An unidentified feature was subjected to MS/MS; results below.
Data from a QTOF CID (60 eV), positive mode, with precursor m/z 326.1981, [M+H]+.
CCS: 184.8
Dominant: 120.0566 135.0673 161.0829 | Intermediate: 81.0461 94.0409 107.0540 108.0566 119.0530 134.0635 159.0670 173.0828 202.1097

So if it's [M+H]+, the molecule itself is 326.1981 - 1.0073 = 325.1908 Da.
10 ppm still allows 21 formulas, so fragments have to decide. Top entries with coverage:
C18H23N5O +1.7 ppm, 87%
C15H24FN5O2 -1.8 ppm, 80%
C17H27NO5 +5.8 ppm, 69%
C15H27N5OS -8.6 ppm, 88%
Coverage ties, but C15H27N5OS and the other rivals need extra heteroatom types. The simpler C18H23N5O is right (+1.7 ppm; RDBE 10).
Reading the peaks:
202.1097 C10H12N5+, loss of C8H12O
161.0829 C8H9N4+, loss of C10H15NO
159.0670 C8H7N4+, loss of C10H17NO
135.0673 C6H7N4+, loss of C12H17NO
120.0566 C6H6N3+, loss of C12H18N2O
Correct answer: C1(C(C(=O)N2CCC(Nc3ccc4nccn4n3)C2)C2CC2)CC1 with formula C18H23N5O
